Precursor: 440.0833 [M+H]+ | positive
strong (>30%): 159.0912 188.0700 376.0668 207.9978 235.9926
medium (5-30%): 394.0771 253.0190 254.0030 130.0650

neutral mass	439.0757
formula	C22H18ClN3O3S
fragments	394.0771 C21H17ClN3OS+; 376.0668 C21H15ClN3S+; 253.0190 C11H10ClN2OS+; 235.9926 C11H7ClNOS+; 207.9978 C10H7ClNS+; 188.0700 C11H10NO2+; 159.0912 C10H11N2+; 130.0650 C9H8N+
instrument	Orbitrap ID-X
collision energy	30% (normalized)
